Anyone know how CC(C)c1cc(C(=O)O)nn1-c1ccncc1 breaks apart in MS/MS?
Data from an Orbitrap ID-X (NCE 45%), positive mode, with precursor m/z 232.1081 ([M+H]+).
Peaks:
(232.1081 426)|(216.0768 289)|(172.0867 156)|(164.0453 174)|(146.0711 227)|(144.0555 131)|(119.0601 1000)|(96.0441 727)
